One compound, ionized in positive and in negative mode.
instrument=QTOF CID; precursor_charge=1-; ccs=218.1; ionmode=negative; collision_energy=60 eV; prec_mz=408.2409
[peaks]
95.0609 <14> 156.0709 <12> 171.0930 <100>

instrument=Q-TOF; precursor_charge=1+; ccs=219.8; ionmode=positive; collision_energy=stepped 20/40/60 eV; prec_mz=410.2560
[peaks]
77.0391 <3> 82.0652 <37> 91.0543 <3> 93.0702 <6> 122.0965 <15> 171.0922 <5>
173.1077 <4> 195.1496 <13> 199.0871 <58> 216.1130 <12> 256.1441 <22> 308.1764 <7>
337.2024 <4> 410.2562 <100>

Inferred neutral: 409.2482 from 408.2409 as [M-H]-; 409.2487 from 410.2560 as [M+H]+
Formula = C23H31N5O2
Fragments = from the [M+H]+ precursor, 256.1441 C15H18N3O+, 199.0871 C12H11N2O+, 195.1496 C11H19N2O+, 122.0965 C8H12N+, 82.0652 C5H8N+
Smiles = Cc1cc(C)n(-c2ccc(C(=O)NC3CC4CCC(C3)N4CC(=O)N(C)C)cc2)n1
